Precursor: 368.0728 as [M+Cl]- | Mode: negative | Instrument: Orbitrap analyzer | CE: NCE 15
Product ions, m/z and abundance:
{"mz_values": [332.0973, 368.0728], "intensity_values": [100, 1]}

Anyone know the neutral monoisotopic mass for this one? 333.1046. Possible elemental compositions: C20H16ClN3 (+0.4 ppm), C18H12FN5O (+2.4 ppm), C10H13F6N5O (+2.9 ppm), C14H20FNO5S (-3.7 ppm), C9H19Cl2F2N7 (-3.9 ppm); 34 CHNOPSFCl formulas within 5 ppm. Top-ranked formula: C14H20FNO5S. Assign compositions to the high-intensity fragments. 332.0973 C14H19FNO5S-. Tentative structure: CCOc1ccc(S(=O)(=O)NCC2(O)CCOCC2)cc1F.
